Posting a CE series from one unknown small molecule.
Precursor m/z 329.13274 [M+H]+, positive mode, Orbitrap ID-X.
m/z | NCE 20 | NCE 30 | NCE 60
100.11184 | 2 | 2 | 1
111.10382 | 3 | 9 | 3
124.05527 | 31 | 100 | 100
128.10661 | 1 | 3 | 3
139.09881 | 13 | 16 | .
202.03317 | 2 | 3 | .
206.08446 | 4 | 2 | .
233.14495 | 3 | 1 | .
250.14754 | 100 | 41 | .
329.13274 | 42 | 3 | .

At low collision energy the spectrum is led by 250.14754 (C14H19FN2O+); at high energy, 124.05527 (C7H7FN+) takes over.
{"formula": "C15H21FN2O3S", "smiles": "CC1CCN(C(=O)CN(c2cccc(F)c2)S(C)(=O)=O)CC1"}
